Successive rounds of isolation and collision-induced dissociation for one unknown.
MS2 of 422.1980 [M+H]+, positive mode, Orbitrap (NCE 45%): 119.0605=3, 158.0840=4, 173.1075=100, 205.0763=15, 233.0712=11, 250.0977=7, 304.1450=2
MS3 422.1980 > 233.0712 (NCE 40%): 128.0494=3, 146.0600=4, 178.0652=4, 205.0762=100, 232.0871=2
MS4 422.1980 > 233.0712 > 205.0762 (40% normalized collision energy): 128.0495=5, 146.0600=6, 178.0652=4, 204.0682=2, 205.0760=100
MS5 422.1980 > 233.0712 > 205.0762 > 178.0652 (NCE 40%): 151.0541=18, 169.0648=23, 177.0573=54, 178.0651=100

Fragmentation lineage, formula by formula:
C26H24N5O+ -(C11H15N3)-> C15H9N2O+ -(CO)-> C14H9N2+ -(CHN)-> C13H8N+
1. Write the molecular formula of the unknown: C26H23N5O
2. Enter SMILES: CC(C)C(NC(=O)c1cc(-c2cccnc2)nc2ccccc12)c1nc2ccccc2[nH]1
